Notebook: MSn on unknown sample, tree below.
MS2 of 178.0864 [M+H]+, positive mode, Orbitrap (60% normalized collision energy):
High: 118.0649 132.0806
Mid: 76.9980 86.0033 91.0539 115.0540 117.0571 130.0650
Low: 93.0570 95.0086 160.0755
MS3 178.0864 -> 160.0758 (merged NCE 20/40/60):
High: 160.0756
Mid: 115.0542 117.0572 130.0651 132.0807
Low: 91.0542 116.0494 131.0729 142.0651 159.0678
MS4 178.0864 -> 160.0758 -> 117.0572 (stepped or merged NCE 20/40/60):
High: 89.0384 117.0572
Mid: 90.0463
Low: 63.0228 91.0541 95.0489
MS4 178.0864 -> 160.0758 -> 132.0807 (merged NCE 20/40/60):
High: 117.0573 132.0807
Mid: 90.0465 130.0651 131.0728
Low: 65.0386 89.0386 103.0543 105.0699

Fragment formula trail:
C10H12NO2+ -(H2O)-> C10H10NO+ -(C2H3O)-> C8H7N+
C10H12NO2+ -(H2O)-> C10H10NO+ -(CO)-> C9H10N+
Determine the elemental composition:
C10H11NO2
Connectivity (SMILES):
Cc1ccncc1C1CC1C(=O)O
